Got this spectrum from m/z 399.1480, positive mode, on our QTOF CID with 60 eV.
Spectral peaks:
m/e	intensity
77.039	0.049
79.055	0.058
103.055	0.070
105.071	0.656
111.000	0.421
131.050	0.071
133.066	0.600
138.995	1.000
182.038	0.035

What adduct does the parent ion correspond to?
[M+H]+
neutral_monoisotopic_mass:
398.1397
If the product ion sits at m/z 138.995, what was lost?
C15H20N2O2
What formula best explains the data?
C22H23ClN2O3
Number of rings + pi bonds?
12
What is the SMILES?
O=C(CC1CCOc2ccccc21)N1CCN(C(=O)c2cccc(Cl)c2)CC1
